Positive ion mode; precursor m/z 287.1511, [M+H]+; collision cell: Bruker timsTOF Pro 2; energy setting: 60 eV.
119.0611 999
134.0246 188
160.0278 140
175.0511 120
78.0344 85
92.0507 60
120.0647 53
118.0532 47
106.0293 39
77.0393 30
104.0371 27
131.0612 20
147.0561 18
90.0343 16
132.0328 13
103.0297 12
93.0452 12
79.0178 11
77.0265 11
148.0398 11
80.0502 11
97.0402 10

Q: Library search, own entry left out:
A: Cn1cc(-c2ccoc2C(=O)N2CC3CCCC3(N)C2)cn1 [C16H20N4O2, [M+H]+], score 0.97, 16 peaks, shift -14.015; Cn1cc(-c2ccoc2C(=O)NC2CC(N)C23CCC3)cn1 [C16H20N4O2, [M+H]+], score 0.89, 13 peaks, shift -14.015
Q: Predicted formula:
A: C15H18N4O2
Q: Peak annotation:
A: 175.0511 C9H7N2O2+, 160.0278 C8H4N2O2+, 134.0246 C7H4NO2+, 119.0611 C7H7N2+, 118.0532 C7H6N2+, 106.0293 C6H4NO+, 92.0507 C6H6N+, 78.0344 C5H4N+
Q: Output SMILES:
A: Cn1cc(-c2ccoc2C(=O)N2CC3CCC3(N)C2)cn1
